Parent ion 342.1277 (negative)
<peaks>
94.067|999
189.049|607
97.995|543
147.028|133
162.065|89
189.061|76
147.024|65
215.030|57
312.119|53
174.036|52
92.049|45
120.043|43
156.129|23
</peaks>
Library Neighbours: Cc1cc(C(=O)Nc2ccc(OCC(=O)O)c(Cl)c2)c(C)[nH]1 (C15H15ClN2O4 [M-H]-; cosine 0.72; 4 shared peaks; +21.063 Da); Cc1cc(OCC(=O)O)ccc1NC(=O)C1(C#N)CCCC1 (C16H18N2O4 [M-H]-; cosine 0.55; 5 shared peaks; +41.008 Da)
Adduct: [M-H]-
Neutral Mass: 343.1354
Candidate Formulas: C18H21N3O2S (-1.4 ppm), C16H20F3N3S (+5.8 ppm), C15H20ClF2N5 (-7.4 ppm); 58 CHNOPSFCl formulas within 10 ppm
Formula: C18H21N3O2S
Fragments: 189.049 C10H9N2S-; 97.995 C3H2N2S-; 94.067 C6H8N-
Smiles: c1cccc(Cc2csc(NC(=O)N3CC=C(COC)CC3)n2)c1
Instrument: Bruker timsTOF Pro 2
Collision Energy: 40 eV
Ccs: 266.2
